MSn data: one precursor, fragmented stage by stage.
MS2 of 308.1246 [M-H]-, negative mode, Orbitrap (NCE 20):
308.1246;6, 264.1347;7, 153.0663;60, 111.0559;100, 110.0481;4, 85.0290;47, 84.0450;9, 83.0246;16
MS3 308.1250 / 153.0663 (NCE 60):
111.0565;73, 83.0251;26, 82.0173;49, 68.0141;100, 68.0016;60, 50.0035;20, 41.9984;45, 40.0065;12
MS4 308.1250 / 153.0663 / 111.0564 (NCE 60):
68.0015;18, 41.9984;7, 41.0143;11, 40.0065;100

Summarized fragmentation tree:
C14H18N3O5-, minus C7H9NO3 gives C7H9N2O2-, minus C2H2O gives C5H7N2O-
Formula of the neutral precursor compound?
C14H19N3O5
Putative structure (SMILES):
O=C(N1CCOC(c2noc(C(C)C)n2)C1)C1(C(=O)O)CC1
